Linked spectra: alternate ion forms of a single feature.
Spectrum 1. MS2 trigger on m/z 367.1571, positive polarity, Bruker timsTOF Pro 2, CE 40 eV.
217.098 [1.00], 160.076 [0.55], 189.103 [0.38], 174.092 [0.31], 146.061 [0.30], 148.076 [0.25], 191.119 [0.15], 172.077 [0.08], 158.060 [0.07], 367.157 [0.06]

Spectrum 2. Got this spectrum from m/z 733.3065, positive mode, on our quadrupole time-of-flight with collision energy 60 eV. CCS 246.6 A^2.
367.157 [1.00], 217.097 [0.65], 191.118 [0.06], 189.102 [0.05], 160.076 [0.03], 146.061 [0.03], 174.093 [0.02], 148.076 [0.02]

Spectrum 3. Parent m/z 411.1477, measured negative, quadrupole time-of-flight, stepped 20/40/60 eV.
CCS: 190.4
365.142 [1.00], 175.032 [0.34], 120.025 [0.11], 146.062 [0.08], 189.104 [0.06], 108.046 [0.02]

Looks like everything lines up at 366.1498 from 367.1571 as [M+H]+; 366.1496 from 733.3065 as [2M+H]+; 366.1495 from 411.1477 as [M+HCOO]- neutral.
1. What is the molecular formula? C20H19FN4O2
2. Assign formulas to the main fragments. from the [2M+H]+ precursor, 367.157 C20H20FN4O2+, 217.097 C12H13N2O2+, 191.118 C11H15N2O+, 189.102 C11H13N2O+
3. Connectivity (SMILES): N#Cc1ccc(CNC(=O)N2CC3CC(C2)c2cccc(=O)n2C3)cc1F
